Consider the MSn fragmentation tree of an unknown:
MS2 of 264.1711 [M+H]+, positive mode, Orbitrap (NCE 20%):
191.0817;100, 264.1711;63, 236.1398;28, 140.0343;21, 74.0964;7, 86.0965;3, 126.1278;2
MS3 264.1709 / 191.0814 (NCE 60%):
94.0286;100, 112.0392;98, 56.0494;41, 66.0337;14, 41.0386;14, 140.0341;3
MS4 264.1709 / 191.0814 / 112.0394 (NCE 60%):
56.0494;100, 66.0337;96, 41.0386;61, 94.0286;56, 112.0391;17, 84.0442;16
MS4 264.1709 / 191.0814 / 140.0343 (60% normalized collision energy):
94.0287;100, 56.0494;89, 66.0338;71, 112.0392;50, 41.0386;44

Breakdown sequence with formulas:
C14H22N3O2+, minus C4H11N gives C10H11N2O2+
FORMULA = C14H21N3O2
SMILES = CCN(CC)C1CCN(C(=O)c2cccc(=O)[nH]2)C1
NAME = 6-[3-(diethylamino)pyrrolidine-1-carbonyl]-1,2-dihydropyridin-2-one
